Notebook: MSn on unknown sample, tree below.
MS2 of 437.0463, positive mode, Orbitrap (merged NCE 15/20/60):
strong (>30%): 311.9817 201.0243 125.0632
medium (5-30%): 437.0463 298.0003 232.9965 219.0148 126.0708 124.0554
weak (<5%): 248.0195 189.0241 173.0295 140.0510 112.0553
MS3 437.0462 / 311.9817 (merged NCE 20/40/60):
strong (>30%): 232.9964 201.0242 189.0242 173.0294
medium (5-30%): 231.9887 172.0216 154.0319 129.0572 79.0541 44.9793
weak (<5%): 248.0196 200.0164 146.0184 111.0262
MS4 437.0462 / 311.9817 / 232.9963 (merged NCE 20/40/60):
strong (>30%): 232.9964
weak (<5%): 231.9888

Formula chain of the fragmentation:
C19H18FN2O3S3+, minus C7H8FN gives C12H10NO3S3+, minus CH3O2S gives C11H7NOS2+
1. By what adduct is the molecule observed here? [M+H]+
2. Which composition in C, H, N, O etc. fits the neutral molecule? C19H17FN2O3S3
3. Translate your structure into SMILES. CSc1cccc(NC(=O)c2sccc2S(=O)(=O)N(C)c2ccc(F)cc2)c1
